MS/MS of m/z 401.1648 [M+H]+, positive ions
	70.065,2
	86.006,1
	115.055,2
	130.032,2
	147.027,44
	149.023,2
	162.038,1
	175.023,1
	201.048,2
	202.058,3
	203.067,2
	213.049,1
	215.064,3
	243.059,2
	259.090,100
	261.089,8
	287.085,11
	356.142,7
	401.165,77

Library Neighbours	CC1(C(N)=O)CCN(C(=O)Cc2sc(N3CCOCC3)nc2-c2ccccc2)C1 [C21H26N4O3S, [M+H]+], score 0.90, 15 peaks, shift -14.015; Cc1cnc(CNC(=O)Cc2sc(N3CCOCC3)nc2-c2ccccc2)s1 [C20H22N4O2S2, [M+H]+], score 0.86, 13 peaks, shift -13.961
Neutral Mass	400.1569
Formula	C20H24N4O3S
Fragments	356.142 C19H22N3O2S+; 287.085 C15H15N2O2S+; 259.090 C14H15N2OS+; 215.064 C12H11N2S+
Groups	amide, benzene ring, morpholine, pyrrolidine, thiazole
Name	(2S)-1-{2-[2-(morpholin-4-yl)-4-phenyl-1,3-thiazol-5-yl]acetyl}pyrrolidine-2-carboxamide
Smiles	NC(=O)C1CCCN1C(=O)Cc1sc(N2CCOCC2)nc1-c1ccccc1
Instrument	Bruker timsTOF Pro 2
Collision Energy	20/40/60 eV combined
Ccs	200.1
